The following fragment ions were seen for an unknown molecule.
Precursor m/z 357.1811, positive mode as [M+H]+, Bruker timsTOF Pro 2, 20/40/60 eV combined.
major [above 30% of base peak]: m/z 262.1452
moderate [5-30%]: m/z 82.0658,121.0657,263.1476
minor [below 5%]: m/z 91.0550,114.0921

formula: C20H24N2O4
smiles: C1C(OC)CC(COc2cccnc2)N1C(=O)Cc1cccc(OC)c1
